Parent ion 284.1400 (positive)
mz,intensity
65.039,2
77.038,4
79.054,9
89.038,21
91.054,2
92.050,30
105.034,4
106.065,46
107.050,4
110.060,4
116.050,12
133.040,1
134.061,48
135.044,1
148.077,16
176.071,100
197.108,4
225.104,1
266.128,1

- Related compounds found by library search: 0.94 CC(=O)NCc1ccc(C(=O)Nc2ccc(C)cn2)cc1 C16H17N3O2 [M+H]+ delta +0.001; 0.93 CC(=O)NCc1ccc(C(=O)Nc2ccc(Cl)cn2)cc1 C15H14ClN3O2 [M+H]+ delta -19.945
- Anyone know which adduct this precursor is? [M+H]+
- Elemental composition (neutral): C16H17N3O2
- Key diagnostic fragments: 105.034 = benzoyl, 77.038 = phenyl
- Identify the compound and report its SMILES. O=C(C)NCc1ccc(C(=O)Nc2ncccc2C)cc1
- MS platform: Bruker timsTOF Pro 2
- Energy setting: 40 eV
- CCS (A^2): 171.1
